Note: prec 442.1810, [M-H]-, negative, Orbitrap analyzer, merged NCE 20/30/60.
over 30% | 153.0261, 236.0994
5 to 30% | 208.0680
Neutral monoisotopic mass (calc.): 443.1881
Precursor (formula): C21H22F2N7O2-
Anyone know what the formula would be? C21H23F2N7O2
double_bond_equivalents: 13
Substructures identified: tertiary amine, urea, benzene ring, piperazine, aryl fluoride
Which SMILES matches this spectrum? CCOc1ccccc1NC(=O)N1CCN(Cc2nnnn2-c2ccc(F)c(F)c2)CC1
